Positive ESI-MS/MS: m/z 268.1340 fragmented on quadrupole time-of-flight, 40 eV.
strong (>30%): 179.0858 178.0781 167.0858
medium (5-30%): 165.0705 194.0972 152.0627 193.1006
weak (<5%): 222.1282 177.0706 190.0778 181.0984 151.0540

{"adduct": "[M+H]+", "precursor_ion": "C17H18NO2+", "fragments": "222.1282 C16H16N+; 194.0972 C14H12N+; 179.0858 C14H11+; 178.0781 C14H10+; 177.0706 C14H9+; 167.0858 C13H11+; 165.0705 C13H9+; 152.0627 C12H8+", "formula": "C17H17NO2", "groups": "amide, alcohol, benzene ring", "smiles": "CC(O)C(=O)N1Cc2ccccc2-c2ccccc2C1"}
